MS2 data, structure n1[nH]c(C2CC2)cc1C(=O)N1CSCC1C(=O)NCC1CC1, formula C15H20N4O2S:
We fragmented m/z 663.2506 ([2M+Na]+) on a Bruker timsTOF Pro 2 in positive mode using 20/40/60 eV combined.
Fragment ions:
343.1201   999 (C15H20N4NaO2S+)
151.1236   325
139.1233   24 (C8H15N2+)
133.0654   39
Collision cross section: 256.2
